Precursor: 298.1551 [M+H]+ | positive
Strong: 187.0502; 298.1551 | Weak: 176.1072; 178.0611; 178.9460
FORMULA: C17H19N3O2
FRAGMENTS: 187.0502 C10H7N2O2+
SMILES: c1cc(C(=O)N2CCC(C3CC3)C2)ccc1-c1nnc(C)o1
INSTRUMENT: Orbitrap ID-X
COLLISION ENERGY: 20% (normalized)
